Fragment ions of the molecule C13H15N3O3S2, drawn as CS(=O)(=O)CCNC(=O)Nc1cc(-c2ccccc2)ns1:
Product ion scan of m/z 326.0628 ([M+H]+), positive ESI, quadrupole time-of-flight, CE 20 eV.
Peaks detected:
mz: [326.0635,205.0242,203.0284,177.0490,124.0436]
abundance: [82,5,100,9,24]
ion: ["C13H16N3O3S2+",null,"C10H7N2OS+","C9H9N2S+","C3H10NO2S+"]
